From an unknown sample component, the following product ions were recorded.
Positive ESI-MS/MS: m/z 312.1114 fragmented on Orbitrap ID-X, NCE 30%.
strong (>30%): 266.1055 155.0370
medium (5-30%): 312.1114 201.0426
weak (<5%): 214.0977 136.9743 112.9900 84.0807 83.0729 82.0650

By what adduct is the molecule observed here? [M+H]+. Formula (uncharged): C14H18ClN3O3. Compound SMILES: CC(C)c1ncc(Cl)c(C(=O)N2CCC(C)(C(=O)O)C2)n1.
